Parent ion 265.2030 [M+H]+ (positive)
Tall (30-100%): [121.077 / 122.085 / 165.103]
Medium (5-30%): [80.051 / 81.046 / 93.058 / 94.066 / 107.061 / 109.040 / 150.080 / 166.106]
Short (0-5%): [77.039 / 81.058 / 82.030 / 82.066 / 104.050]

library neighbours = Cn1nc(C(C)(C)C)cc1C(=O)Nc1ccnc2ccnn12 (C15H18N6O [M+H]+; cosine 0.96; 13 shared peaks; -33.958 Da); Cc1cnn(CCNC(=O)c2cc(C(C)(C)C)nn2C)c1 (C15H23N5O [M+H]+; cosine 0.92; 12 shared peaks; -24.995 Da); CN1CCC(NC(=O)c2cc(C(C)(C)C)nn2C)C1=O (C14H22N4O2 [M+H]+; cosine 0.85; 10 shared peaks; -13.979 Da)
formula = C14H24N4O
rdbe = 5
smiles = CN(C(=O)c1cc(C(C)(C)C)nn1C)C1CCNC1
name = 3-tert-butyl-N,1-dimethyl-N-(pyrrolidin-3-yl)-1H-pyrazole-5-carboxamide
instrument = Bruker timsTOF Pro 2
collision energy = 60 eV
ccs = 176.7
